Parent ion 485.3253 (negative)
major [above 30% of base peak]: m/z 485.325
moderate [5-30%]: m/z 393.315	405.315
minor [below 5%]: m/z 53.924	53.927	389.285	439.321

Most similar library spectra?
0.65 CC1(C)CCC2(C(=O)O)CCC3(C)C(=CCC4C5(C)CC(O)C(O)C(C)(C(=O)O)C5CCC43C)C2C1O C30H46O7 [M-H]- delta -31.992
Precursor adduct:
[M-H]-
Monoisotopic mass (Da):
486.3345
Proposed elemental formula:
C30H46O5
Key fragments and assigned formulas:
405.315 C29H41O-, 393.315 C28H41O-
Degrees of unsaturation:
8
Assigned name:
Quillaic acid
Inferred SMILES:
CC1(C)CCC2(C(=O)O)C(O)CC3(C)C(=CCC4C5(C)CCC(O)C(C)(C=O)C5CCC43C)C2C1
Best-known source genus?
Quillaja
Which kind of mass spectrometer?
Orbitrap ID-X
Collision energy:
merged NCE 20/45/60
